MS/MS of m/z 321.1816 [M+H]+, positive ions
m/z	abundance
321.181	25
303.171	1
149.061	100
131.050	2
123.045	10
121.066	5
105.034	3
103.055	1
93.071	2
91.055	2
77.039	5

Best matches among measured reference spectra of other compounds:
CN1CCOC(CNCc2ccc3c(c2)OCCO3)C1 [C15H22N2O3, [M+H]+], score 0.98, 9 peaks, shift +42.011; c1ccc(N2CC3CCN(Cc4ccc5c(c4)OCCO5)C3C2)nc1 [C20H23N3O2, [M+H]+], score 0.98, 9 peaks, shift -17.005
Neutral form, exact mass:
320.1736
Formula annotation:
C17H24N2O4
How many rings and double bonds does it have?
7
Putative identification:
2-{1-[(2,3-dihydro-1,4-benzodioxin-6-yl)methyl]-3-hydroxypiperidin-3-yl}-N-methylacetamide
Proposed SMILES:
C1CCN(Cc2ccc3c(c2)OCCO3)CC1(O)CC(=O)NC
Instrument:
Bruker timsTOF Pro 2
Energy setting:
20/40/60 eV combined
